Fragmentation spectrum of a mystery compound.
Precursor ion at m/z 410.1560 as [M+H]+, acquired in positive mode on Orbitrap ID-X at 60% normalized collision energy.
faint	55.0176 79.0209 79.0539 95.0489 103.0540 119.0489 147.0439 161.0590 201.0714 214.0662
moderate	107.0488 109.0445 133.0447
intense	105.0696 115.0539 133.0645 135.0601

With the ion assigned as [M+H]+, the free molecule has mass 410.1560 - 1.0073 = 409.1487.
Formula: C24H21F2NO3, -0.6 ppm, RDBE 14 (one of 69 candidates at 5 ppm).
Fragment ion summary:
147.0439 C9H7O2+, loss of C15H15F2NO
135.0601 C9H8F+, loss of C15H14FNO3
133.0645 C9H9O+, loss of C15H13F2NO2
133.0447 C9H6F+, loss of C15H16FNO3
115.0539 C9H7+, loss of C15H15F2NO3
109.0445 C7H6F+, loss of C17H16FNO3; fluorobenzyl
107.0488 C7H7O+, loss of C17H15F2NO2
105.0696 C8H9+, loss of C16H13F2NO3
79.0539 C6H7+, loss of C18H15F2NO3
Fragment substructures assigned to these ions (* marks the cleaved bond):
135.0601 *CCC(*)c1ccc(F)cc1
133.0645 *CCC(O)c1ccc(*)cc1
133.0447 *CCC(*)c1ccc(F)cc1
109.0445 *C(*)c1ccc(F)cc1
Identified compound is Ezetimibe; C24H21F2NO3; O=C1C(CCC(O)c2ccc(F)cc2)C(c2ccc(O)cc2)N1c1ccc(F)cc1
What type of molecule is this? Lactams / Beta lactams
